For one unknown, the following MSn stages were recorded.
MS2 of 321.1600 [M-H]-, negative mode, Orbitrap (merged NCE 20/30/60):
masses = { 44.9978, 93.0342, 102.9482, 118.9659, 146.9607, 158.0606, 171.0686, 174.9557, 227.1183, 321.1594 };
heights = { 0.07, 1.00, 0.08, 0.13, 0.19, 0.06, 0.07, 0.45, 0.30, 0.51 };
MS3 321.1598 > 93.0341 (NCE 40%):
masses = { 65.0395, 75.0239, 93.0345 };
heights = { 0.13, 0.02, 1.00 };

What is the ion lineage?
C20H21N2O2- -(C14H16N2O)-> C6H5O-
- Formula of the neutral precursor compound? C20H22N2O2
- Deduced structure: Cc1ccc2[nH]c(CNCCCOc3ccccc3)cc(=O)c2c1
